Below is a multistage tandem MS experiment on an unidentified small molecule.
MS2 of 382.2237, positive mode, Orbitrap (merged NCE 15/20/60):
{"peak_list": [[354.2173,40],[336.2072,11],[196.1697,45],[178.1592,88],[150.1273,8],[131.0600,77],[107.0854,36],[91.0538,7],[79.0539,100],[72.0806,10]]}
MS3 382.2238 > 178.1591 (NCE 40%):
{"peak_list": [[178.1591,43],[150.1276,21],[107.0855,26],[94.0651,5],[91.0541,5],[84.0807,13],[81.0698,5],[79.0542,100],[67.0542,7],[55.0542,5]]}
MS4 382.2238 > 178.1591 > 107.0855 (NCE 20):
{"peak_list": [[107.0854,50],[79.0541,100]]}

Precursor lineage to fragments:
C21H28N5O2+ -(C9H8N4O2)-> C12H20N+ -(C4H9N)-> C8H11+
Q: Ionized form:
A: [M+H]+
Q: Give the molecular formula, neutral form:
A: C21H27N5O2
Q: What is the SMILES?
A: CC1(C)CN(C(=O)Cc2ccc(-n3cnnn3)cc2)CC2(CC3CCC2C3)O1
